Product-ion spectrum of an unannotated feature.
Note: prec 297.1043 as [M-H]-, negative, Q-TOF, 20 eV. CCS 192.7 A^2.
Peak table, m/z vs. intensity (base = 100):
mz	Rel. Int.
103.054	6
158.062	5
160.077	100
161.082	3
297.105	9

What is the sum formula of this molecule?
C17H15FN2O2
Propose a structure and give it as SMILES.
CN1CC(C(=O)Nc2ccc(F)cc2)c2ccccc2C1=O
